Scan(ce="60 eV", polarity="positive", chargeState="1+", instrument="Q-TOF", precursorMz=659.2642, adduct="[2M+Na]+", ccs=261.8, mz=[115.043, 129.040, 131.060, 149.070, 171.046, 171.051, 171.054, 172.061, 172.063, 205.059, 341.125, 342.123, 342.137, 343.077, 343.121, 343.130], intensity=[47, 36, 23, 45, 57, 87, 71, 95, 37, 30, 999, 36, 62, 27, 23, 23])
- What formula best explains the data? C20H18N2O2
- Key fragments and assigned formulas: 341.125 C20H18N2NaO2+; 149.070 C8H9N2O+; 115.043 C8H5N+
- Does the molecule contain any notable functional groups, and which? amide; benzene ring; pyridine
- Identify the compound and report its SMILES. O=C(COc1ccccc1-c1ccccc1)NCc1ccccn1
